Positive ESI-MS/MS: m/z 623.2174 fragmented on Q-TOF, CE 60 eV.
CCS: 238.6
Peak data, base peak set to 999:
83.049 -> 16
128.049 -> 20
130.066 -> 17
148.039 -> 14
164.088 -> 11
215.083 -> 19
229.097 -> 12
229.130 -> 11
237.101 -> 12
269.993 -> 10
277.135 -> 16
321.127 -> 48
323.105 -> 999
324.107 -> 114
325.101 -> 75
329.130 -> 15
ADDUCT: [2M+Na]+
FORMULA: C13H20N2O4S
PRECURSOR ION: C26H40N4NaO8S2+
SMILES: Cc1cc(C(=O)NC2CCN(S(C)(=O)=O)CC2)c(C)o1
